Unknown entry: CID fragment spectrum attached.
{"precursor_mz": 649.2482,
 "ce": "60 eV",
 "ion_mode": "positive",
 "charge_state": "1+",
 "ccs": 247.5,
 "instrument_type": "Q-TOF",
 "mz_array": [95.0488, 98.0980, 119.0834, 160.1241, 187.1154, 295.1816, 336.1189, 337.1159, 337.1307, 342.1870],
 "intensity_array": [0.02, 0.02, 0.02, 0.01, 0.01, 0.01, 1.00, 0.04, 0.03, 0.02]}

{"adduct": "[2M+Na]+", "neutral_mass": "313.1290", "precursor_ion": "C32H36F6N2NaO4+", "formula": "C16H18F3NO2", "rdbe": "7", "groups": "amide; benzene ring; trifluoromethyl", "smiles": "O=C(NC1CCCCC1C(F)(F)F)C1Cc2ccccc2O1", "name": "N-[2-(trifluoromethyl)cyclohexyl]-2,3-dihydro-1-benzofuran-2-carboxamide"}
